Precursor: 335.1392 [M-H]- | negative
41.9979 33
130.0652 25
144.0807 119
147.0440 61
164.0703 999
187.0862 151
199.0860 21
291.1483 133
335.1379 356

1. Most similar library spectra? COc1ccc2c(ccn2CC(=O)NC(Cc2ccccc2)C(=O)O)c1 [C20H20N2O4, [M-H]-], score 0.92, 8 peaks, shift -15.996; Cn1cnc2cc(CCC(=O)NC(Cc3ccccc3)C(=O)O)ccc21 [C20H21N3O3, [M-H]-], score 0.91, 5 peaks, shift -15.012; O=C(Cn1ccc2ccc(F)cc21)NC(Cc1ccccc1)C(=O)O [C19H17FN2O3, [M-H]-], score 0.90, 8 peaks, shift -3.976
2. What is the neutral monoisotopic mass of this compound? 336.1474
3. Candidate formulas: C16H24F3O2P (-0.4 ppm), C15H29ClN2S2 (+1.2 ppm), C20H20N2O3 (-2.7 ppm), C14H25ClF4O2 (-4.3 ppm); 26 CHNOPSFCl formulas within 5 ppm
4. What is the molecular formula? C20H20N2O3
5. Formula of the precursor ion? C20H19N2O3-
6. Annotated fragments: 291.1483 C19H19N2O-; 187.0862 C11H11N2O-; 164.0703 C9H10NO2-; 147.0440 C9H7O2-; 144.0807 C10H10N-; 41.9979 CNO-
7. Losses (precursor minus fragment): CO2 (carbon dioxide) to 291.1483
8. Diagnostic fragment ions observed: 41.9979 = cyanate
9. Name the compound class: Carboxylic acids and derivatives / Amino acids, peptides, and analogues
10. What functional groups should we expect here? carboxylic acid; amide; benzene ring; indole
11. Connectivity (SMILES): Cc1cc2ccccc2n1CC(=O)NC(Cc1ccccc1)C(=O)O
12. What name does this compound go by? EiM08-12773
13. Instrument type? Orbitrap ID-X
14. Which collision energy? 20% (normalized)
